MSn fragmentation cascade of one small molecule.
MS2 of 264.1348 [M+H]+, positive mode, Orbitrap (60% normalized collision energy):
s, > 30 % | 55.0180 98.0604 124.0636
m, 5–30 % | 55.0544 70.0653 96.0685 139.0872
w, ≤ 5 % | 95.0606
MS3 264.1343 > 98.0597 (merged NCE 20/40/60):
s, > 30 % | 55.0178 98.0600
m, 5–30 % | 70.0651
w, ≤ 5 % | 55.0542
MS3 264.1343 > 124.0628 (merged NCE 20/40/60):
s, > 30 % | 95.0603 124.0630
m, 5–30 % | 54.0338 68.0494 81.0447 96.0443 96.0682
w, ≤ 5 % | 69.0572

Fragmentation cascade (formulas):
C13H18N3O3+ -(C8H10N2O2)-> C5H8NO+
C13H18N3O3+ -(C7H10NO2)-> C6H8N2O+
Q: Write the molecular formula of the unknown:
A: C13H17N3O3
Q: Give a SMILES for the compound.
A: COc1ncc(C)cc1NC(=O)C1CCCC(=O)N1
